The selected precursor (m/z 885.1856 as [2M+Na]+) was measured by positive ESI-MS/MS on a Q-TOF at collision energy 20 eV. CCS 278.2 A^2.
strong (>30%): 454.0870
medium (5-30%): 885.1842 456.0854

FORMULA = C20H21N3O4S2
RDBE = 12
